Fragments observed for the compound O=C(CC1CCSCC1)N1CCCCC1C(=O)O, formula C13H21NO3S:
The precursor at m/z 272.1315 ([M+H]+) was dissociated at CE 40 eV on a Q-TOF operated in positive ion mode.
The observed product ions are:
Abundant, >30%	84.081; 99.027; 115.058
Less abundant, 5-30%	81.070; 130.087; 143.053
Low abundance, <5%	65.039
